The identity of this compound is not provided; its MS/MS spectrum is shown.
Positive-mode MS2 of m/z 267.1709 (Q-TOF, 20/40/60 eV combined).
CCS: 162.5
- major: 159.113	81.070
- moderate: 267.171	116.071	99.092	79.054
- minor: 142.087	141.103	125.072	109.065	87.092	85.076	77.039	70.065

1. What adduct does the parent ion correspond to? [M+H]+
2. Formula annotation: C14H22N2O3
3. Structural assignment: COCC(=O)N1CCN(C(=O)C2CC=CCC2)CC1
